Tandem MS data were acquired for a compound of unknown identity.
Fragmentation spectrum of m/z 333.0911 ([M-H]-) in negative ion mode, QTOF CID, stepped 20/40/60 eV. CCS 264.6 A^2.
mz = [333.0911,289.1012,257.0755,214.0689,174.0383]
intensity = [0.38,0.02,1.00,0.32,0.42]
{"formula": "C16H18N2O4S", "smiles": "COCC(C)(NC(=O)c1csc(-c2ccccc2C)n1)C(=O)O"}
